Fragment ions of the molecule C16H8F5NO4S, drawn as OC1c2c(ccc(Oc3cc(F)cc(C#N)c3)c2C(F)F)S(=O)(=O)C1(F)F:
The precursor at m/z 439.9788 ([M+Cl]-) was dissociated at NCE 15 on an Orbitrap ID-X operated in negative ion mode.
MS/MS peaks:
strong (>30%): 383.994 [C16H6F4NO4S-] 354.004 [C15H7F3NO4S-] 404.000 [C16H7F5NO4S-]
medium (5-30%): 439.977
weak (<5%): 340.040 [C16H7F5NO2-] 136.021 333.997
